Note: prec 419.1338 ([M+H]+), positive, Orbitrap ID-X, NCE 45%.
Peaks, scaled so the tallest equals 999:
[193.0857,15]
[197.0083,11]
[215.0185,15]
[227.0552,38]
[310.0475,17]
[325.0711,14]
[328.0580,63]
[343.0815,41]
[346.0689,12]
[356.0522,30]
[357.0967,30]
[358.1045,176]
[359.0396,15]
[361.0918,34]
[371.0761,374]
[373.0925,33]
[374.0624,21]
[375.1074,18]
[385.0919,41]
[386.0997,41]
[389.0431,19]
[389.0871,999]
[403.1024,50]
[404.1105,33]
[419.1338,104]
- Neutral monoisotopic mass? 418.1264
- Anyone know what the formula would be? C21H22O9
- Unsaturation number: 11
- Which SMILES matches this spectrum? COc1cc(-c2cc(=O)c3c(O)c(OC)c(OC)c(OC)c3o2)cc(OC)c1OC
- Compound: Gardenin A
